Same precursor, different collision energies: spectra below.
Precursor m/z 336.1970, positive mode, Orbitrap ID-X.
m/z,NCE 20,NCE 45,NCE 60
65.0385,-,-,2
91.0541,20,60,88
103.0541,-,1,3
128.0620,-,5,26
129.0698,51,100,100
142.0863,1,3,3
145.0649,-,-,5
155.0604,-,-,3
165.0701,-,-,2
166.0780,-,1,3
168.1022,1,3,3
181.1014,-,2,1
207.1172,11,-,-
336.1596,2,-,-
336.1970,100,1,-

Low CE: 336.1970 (C22H26NO2+) most intense. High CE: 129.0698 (C10H9+) most intense.
{"adduct": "[M+H]+", "fragments": "207.1172 C16H15+, 129.0698 C10H9+, 128.0620 C10H8+, 91.0541 C7H7+", "formula": "C22H25NO2", "smiles": "O=C(O)C1CCCN(CCC=C(c2ccccc2)c2ccccc2)C1"}
